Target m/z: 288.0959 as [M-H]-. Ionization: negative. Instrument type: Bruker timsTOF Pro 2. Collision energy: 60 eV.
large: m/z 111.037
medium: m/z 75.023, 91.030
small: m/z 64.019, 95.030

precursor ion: C15H12F2N3O-
fragments: 111.037 C5H4FN2-, 91.030 C5H3N2-, 75.023 C6H3-
formula: C15H13F2N3O
rdbe: 10
smiles: O=C(Nc1ccncc1F)NC1CC1c1ccccc1F
